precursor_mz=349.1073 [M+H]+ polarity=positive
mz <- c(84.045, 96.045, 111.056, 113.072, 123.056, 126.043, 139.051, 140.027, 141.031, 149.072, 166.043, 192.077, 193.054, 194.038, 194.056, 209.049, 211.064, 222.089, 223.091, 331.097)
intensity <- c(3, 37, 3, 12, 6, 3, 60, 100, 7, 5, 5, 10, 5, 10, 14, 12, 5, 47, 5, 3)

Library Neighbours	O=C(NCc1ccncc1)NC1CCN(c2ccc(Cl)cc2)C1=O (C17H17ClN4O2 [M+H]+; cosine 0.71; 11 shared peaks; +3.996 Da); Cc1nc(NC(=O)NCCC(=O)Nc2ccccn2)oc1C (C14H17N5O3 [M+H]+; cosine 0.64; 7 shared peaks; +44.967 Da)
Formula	C16H17ClN4O3
Fragments	194.056 C8H8N3O3+; 140.027 C7H7ClN+; 139.051 C6H7N2O2+; 113.072 C5H9N2O+; 96.045 C5H6NO+
Smiles	N1(c2cccc(Cl)c2)CCC(NC(=O)NCc2cc(C)on2)C1=O
Instrument	Bruker timsTOF Pro 2
Collision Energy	40 eV
Ccs	178.4
